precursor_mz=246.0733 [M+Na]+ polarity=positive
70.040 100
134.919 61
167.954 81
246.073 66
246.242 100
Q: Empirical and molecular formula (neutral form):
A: C11H13NO4
Q: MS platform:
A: Orbitrap ID-X
Q: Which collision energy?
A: 30% (normalized)
